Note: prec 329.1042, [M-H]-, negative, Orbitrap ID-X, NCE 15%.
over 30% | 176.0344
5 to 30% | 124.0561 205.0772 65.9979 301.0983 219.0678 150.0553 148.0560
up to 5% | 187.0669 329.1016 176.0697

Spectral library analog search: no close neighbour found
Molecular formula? C16H15FN4O3
Write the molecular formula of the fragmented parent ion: C16H14FN4O3-
Label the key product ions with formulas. 124.0561 C7H7FN-
Putative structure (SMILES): Cc1c(F)cccc1NC(=O)c1cn(CC(O)c2ccco2)nn1
